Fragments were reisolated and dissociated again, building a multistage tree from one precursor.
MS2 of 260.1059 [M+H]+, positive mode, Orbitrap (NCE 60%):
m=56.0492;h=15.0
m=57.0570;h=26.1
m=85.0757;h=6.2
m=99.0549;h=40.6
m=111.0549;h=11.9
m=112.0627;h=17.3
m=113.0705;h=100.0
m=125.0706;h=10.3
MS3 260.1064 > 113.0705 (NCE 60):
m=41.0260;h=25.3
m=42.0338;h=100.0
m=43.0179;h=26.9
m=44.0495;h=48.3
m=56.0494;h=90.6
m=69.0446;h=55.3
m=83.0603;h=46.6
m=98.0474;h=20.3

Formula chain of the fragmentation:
C10H18N3O3S+ -(C5H9NO2S)-> C5H9N2O+
Q: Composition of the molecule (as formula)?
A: C10H17N3O3S
Q: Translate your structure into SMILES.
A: C1CN2C(=O)N(C)CC2CN1S(=O)(=O)C1CC1
